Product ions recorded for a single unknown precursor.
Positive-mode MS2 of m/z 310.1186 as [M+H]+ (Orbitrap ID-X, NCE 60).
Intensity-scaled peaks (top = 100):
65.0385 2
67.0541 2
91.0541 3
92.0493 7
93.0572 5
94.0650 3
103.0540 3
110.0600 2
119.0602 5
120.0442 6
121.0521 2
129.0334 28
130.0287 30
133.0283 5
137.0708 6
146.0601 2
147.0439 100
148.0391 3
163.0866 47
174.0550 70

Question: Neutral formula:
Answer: C17H15N3O3
Question: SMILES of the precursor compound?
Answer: O=C1c2ccccc2C(=O)N1CCn1nc(C2CC2)ccc1=O
